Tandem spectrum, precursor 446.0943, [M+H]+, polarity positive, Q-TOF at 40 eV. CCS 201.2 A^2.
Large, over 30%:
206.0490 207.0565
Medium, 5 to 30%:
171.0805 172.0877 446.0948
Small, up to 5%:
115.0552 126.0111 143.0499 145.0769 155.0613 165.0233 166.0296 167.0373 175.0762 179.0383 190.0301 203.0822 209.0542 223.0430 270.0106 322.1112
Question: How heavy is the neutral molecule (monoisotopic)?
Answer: 445.0863
Question: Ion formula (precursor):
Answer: C21H21ClN3O4S+
Question: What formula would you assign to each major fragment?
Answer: 175.0762 C11H11O2+, 172.0877 C10H10N3+, 143.0499 C10H7O+
Question: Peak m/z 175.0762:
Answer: C11H11O2+
Question: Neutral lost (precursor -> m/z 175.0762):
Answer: C10H10ClN3O2S
Question: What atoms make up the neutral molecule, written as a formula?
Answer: C21H20ClN3O4S
Question: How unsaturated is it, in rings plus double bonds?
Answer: 13
Question: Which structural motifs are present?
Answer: ester; methoxy; aniline nitrogen; sulfonamide; benzene ring; pyrazole; aryl chloride
Question: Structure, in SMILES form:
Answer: C1(C(=O)OC)(c2ccc(S(=O)(=O)Nc3cc(C)nn3-c3ccc(Cl)cc3)cc2)CC1
